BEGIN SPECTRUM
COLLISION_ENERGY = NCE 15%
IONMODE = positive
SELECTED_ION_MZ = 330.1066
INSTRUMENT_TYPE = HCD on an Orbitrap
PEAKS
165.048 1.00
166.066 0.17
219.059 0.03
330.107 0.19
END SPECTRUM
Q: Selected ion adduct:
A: [M+H]+
Q: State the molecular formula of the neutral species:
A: C17H16FN3OS
Q: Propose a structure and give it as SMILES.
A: Cc1cc(C)c(C#N)c(SCCC(=O)Nc2ccc(F)cc2)n1
Q: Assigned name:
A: 3-[(3-cyano-4,6-dimethyl-2-pyridinyl)sulfanyl]-N-(4-fluorophenyl)propanamide
